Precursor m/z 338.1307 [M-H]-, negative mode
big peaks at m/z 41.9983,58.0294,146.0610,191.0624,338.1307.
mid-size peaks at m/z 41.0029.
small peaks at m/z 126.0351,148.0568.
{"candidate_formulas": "C11H19F6N3O2 (-0.5 ppm), C19H18FN3O2 (-1.0 ppm), C10H20F2N7O2P (-1.3 ppm); 27 CHNOPSFCl formulas within 5 ppm", "formula": "C19H18FN3O2", "smiles": "Cn1cc(C(=O)NC(CC(N)=O)c2ccccc2)c2cc(F)ccc21", "instrument": "Orbitrap ID-X, MSn scans merged into one pseudo-MS2", "collision_energy": "NCE 20/30/40/60 merged"}
